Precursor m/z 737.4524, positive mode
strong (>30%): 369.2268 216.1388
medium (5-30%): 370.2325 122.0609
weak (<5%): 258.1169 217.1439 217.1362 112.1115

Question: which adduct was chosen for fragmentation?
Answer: [2M+H]+
Question: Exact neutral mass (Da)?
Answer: 368.2212
Question: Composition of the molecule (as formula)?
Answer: C21H28N4O2
Question: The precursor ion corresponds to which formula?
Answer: C42H57N8O4+
Question: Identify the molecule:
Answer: 2-(1,3-dimethyl-1H-pyrazol-4-yl)-N-{1'-methyl-3,4-dihydrospiro[1-benzopyran-2,4'-piperidin]-4-yl}acetamide
Question: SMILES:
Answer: Cc1nn(C)cc1CC(=O)NC1CC2(CCN(C)CC2)Oc2ccccc21
Question: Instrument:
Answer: Bruker timsTOF Pro 2
Question: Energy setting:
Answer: 20/40/60 eV combined
Question: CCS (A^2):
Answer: 279.7
